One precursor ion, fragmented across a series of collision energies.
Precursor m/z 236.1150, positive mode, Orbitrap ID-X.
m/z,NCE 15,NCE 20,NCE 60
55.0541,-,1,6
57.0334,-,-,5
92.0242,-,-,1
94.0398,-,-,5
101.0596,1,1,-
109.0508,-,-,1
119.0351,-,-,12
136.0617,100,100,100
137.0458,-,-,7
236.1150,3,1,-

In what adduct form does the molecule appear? [M+H]+. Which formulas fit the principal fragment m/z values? 136.0617 C5H6N5+; 119.0351 C5H3N4+. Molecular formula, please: C10H13N5O2. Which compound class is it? Purine nucleosides / Purine 2,3-dideoxyribonucleosides. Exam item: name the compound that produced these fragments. 2',3'-Dideoxyadenosine. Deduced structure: Nc1ncnc2c1ncn2C1CCC(CO)O1.
